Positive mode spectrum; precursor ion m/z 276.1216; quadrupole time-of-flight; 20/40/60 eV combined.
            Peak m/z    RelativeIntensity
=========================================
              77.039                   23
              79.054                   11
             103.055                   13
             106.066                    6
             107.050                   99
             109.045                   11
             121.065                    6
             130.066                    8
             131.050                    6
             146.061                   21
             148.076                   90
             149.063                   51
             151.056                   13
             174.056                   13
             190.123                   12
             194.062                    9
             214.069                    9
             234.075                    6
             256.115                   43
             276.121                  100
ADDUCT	[M+H]+
FORMULA	C13H16F3NO2
NAME	N-(propan-2-yl)-3-[2-(trifluoromethoxy)phenyl]propanamide
SMILES	CC(C)NC(=O)CCc1ccccc1OC(F)(F)F
